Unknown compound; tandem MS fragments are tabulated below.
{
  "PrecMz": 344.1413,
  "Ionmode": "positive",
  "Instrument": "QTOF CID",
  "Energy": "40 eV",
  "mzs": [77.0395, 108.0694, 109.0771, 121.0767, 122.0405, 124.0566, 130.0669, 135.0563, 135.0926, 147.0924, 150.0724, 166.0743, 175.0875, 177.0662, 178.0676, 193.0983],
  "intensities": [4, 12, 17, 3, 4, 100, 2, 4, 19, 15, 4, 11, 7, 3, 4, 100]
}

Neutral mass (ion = [M+H]+): 344.1413 - 1.0073 = 343.1340 Da.
Within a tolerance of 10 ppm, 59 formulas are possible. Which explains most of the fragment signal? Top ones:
C15H19F2N3O4 -1.0 ppm, 100%
C18H18FN3O3 +2.3 ppm, 100%
C18H21N3O2S -4.2 ppm, 100%
C18H18FN3O3 and C15H19F2N3O4 tie on the fragments. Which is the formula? C18H18FN3O3 (+2.3 ppm, RDBE 11).
Reading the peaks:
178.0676 C10H9FNO+, loss of C8H10N2O2
177.0662 C9H9N2O2+, loss of C9H10FNO
150.0724 C9H9FN+, loss of C9H10N2O3
124.0566 C7H7FN+, loss of C11H12N2O3
122.0405 C7H5FN+, loss of C11H14N2O3
Substructures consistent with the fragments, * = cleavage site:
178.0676 *C1CCN(c2ccccc2F)C1=O
177.0662 *C(*)Nc1cccc(NC(=O)CO)c1
124.0566 *CN(*)c1ccccc1F
122.0405 *CN(*)c1ccccc1F
Spectrum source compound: O=C(CO)Nc1cccc(NC2CCN(c3ccccc3F)C2=O)c1, C18H18FN3O3.
